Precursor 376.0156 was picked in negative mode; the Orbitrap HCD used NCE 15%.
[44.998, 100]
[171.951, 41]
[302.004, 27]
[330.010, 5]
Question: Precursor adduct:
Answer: [M+HCOO]-
Question: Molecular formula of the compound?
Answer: C12H10BrN7
Question: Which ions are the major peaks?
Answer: 330.010 C12H9BrN7-
Question: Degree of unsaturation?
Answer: 11
Question: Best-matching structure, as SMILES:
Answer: Brc1cnc(NCc2cn(-c3ccncc3)nn2)nc1
